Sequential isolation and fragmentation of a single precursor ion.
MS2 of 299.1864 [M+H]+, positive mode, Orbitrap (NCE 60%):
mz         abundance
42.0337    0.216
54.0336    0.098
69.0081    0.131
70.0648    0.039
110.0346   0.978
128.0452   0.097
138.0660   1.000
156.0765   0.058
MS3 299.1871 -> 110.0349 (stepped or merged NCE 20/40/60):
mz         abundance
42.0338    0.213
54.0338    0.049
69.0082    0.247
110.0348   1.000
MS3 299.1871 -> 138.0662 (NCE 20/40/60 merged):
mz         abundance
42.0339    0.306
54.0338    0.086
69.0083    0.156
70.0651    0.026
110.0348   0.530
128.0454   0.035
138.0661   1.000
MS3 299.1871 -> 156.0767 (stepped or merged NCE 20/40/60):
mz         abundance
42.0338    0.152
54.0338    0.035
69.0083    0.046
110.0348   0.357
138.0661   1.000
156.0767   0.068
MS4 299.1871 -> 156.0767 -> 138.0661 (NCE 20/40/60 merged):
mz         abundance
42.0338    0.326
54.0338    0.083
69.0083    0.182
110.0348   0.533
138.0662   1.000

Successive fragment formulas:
C17H23N4O+ -(C13H19N)-> C4H4N3O+
C17H23N4O+ -(C11H15N)-> C6H8N3O+
{"formula": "C17H22N4O", "smiles": "CCn1nc(C)c(C(=O)N2CCCCCc3ccccc32)n1", "name": "1-(2-ethyl-5-methyl-2H-1,2,3-triazole-4-carbonyl)-1,2,3,4,5,6-hexahydro-1-benzazocine"}
